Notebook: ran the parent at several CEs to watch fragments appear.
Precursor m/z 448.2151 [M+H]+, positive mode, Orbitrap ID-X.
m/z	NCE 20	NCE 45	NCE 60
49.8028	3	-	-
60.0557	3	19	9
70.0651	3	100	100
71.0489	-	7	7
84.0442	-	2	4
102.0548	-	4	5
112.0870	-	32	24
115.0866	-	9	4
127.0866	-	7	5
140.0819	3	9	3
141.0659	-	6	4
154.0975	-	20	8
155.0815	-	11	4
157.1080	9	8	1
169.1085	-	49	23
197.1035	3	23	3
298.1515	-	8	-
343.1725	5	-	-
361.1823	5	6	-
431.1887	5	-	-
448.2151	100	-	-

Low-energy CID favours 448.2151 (C16H30N7O8+), whereas high-energy CID favours 70.0651 (C4H8N+).
Major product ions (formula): 197.1035 C8H13N4O2+; 169.1085 C7H13N4O+; 155.0815 C7H11N2O2+; 154.0975 C7H12N3O+; 112.0870 C5H10N3+; 70.0651 C4H8N+; 60.0557 CH6N3+. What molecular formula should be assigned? C16H29N7O8. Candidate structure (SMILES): NC(N)=NCCCC(N)C(=O)NCC(=O)NC(CCC(=O)O)C(=O)NC(CO)C(=O)O. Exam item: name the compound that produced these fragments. Arg-gly-glu-ser.
